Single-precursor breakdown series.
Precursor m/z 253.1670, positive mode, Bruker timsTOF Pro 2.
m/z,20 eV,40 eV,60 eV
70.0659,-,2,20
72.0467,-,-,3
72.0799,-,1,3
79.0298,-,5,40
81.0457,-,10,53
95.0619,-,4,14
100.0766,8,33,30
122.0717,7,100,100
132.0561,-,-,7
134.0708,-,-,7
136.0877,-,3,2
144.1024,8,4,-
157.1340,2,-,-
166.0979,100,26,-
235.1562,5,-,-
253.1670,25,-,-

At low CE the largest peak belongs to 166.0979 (C8H12N3O+); by high CE, 122.0717 (C6H8N3+) is largest.
By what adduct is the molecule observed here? [M+H]+. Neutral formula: C12H20N4O2. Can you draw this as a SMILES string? CN(CC(O)CN1CCOCC1)c1cnccn1.
